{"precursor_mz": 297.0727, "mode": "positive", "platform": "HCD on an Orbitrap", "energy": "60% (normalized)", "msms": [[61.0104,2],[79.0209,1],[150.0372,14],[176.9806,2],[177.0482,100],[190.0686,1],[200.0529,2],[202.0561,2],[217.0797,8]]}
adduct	[M+H]+
neutral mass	296.0653
precursor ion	C13H17N2O2S2+
fragments	217.0797 C12H13N2S+, 177.0482 C9H9N2S+, 150.0372 C8H8NS+
formula	C13H16N2O2S2
rdbe	7
groups	aniline nitrogen, benzene ring, pyrrolidine, thiazole
smiles	Cc1cccc2nc(N3CCC(S(C)(=O)=O)C3)sc12
